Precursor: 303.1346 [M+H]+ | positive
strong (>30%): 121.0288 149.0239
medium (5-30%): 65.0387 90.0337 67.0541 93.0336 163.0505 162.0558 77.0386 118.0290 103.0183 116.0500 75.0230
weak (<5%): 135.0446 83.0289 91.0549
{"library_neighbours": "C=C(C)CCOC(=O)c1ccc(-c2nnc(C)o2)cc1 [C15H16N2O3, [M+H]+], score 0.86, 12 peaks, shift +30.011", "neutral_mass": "302.1267", "formula": "C16H18N2O4", "fragments": "121.0288 C7H5O2+, 67.0541 C5H7+, 65.0387 C5H5+", "diagnostic_ions": "77.0386 = phenyl", "smiles": "COC1CCCC1OC(=O)c1cccc(-c2nnc(C)o2)c1", "instrument": "Bruker timsTOF Pro 2", "collision_energy": "60 eV", "ccs": "180.2"}
